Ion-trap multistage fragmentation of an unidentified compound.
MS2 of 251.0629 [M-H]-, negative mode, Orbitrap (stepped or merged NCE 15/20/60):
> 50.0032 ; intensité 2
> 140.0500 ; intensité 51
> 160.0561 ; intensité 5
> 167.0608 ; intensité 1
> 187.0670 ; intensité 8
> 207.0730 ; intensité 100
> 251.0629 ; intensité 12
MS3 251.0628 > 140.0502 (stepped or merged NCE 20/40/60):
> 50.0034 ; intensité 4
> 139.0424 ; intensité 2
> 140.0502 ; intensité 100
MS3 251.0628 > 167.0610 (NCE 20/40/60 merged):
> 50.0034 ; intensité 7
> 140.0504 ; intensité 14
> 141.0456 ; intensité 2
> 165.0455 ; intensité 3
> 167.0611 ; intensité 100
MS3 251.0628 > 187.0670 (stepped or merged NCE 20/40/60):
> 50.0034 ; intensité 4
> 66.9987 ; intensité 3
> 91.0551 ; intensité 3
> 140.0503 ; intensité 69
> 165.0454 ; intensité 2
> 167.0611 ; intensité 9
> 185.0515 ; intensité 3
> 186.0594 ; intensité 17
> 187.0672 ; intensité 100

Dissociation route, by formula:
C12H9F2N2O2- -(C2H3F2NO2)-> C10H6N-
C12H9F2N2O2- -(CH2F2O2)-> C11H7N2-
C12H9F2N2O2- -(CHFO2)-> C11H8FN2-
1. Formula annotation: C12H10F2N2O2
2. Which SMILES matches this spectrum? c1(C(F)F)c(C(=O)O)cnn1-c1ccccc1C
3. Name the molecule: 5-(difluoromethyl)-1-(2-methylphenyl)-1H-pyrazole-4-carboxylic acid
